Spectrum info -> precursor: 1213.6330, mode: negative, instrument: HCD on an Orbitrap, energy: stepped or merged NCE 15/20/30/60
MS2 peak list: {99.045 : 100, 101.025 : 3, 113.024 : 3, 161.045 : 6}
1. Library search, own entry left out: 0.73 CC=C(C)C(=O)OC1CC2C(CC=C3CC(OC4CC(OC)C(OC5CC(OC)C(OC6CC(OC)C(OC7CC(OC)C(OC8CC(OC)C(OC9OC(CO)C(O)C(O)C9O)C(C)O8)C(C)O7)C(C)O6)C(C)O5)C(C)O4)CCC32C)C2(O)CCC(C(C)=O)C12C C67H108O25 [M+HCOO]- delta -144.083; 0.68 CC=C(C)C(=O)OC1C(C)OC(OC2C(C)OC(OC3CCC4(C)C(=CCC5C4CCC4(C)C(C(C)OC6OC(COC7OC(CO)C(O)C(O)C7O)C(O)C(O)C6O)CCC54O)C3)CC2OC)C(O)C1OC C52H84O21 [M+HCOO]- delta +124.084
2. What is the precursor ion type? [M+HCOO]-
3. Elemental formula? C60H96O22
4. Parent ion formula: C61H97O24-
5. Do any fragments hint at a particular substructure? 113.024 = hexuronic-acid or hexose ring fragment
6. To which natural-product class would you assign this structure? Terpenoids; Steroids; Pregnane steroids
7. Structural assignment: CC=C(C)C(=O)OC1CC2C(CC=C3CC(OC4CC(OC)C(OC5CC(OC)C(OC6CC(OC)C(OC7CC(OC)C(OC8OC(CO)C(O)C(O)C8O)C(C)O7)C(C)O6)C(C)O5)C(C)O4)CCC32C)C2(O)CCC(C(C)=O)C12C
8. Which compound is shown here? Hoodigoside I
